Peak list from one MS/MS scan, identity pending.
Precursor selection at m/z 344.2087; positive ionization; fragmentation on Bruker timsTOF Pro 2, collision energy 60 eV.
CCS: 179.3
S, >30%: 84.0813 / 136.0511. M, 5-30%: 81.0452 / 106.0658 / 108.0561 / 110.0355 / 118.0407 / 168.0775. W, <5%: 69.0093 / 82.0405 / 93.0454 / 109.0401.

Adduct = [M+H]+
Precursor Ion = C18H26N5O2+
Fragments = 136.0511 C6H6N3O+; 110.0355 C4H4N3O+; 108.0561 C5H6N3+; 84.0813 C5H10N+; 81.0452 C4H5N2+
Formula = C18H25N5O2
Groups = methoxy; aniline nitrogen; urea; benzene ring; piperidine; pyrazole
Smiles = COCCn1ccc(NC(=O)N2CCCC(Nc3ccccc3)C2)n1
Name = N-[1-(2-methoxyethyl)-1H-pyrazol-3-yl]-3-(phenylamino)piperidine-1-carboxamide
